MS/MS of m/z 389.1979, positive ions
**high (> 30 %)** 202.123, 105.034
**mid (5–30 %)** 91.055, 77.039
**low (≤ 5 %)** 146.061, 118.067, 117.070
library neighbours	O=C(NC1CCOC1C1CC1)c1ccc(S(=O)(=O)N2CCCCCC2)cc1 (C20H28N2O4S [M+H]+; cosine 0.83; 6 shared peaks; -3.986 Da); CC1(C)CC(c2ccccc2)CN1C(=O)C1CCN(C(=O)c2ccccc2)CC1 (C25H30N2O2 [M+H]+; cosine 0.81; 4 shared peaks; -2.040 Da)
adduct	[M+H]+
formula	C23H24N4O2
precursor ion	C23H25N4O2+
fragments	202.123 C13H16NO+, 105.034 C7H5O+, 77.039 C6H5+
diagnostic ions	105.034 = benzoyl; 77.039 = phenyl
groups	amide, benzene ring, piperidine, pyrazole
smiles	O=C(Nc1cnn(CC2CCCCN2C(=O)c2ccccc2)c1)c1ccccc1
instrument	Bruker timsTOF Pro 2
collision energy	60 eV
ccs	192.2
